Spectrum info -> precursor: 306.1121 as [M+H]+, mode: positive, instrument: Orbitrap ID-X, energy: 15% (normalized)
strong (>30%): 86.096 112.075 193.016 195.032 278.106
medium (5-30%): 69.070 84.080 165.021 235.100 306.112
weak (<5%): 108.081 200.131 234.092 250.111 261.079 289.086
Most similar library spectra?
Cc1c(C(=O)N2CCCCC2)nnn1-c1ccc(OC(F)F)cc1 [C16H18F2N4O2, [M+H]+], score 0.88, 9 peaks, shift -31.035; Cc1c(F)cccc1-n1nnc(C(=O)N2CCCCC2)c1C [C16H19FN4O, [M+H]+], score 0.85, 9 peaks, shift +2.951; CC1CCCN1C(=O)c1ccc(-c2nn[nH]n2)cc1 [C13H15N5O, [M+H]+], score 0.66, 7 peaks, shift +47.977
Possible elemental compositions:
C19H15NO3 (-1.2 ppm), C14H16ClN5O (+1.6 ppm), C12H21ClN3O2P (-3.8 ppm), C13H21Cl2N3O (-4.4 ppm); 24 CHNOPSFCl formulas within 5 ppm
Molecular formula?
C14H16ClN5O
Annotated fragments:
112.075 C6H10NO+; 86.096 C5H12N+; 69.070 C5H9+
Identify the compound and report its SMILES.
C1CCCN(C(=O)c2nnn(-c3cccc(Cl)c3)c2N)C1
